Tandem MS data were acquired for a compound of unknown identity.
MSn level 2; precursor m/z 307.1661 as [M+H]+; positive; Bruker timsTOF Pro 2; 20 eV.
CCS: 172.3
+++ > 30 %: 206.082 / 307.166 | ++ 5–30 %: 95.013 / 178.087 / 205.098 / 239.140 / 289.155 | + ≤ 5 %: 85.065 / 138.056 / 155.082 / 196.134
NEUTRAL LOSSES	H2O (water) to 289.155
FORMULA	C16H22N2O4
GROUPS	amide, piperidine, furan
SMILES	O=C(NCC1CCCO1)C1CCCN(C(=O)c2ccco2)C1
NAME	1-(furan-2-carbonyl)-N-[(oxolan-2-yl)methyl]piperidine-3-carboxamide
